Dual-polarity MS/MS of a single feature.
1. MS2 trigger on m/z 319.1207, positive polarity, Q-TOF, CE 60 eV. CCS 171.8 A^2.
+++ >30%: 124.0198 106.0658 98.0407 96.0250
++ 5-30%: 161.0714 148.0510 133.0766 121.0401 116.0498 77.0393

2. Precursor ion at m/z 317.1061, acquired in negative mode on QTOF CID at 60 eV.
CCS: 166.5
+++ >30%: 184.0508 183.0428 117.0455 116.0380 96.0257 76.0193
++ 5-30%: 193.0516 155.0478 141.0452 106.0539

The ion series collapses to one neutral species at 318.1134 from 319.1207 as [M+H]+; 318.1134 from 317.1061 as [M-H]-.
State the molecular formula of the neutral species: C15H15FN4O3
Determine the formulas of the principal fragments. from the [M-H]- precursor, 184.0508 C10H6N3O-, 117.0455 C7H5N2-, 116.0380 C7H4N2-, 96.0257 C5H3FN-, 76.0193 C5H2N-
Write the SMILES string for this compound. O=C(O)c1cn[nH]c1C1CCCCN1C(=O)c1ccncc1F
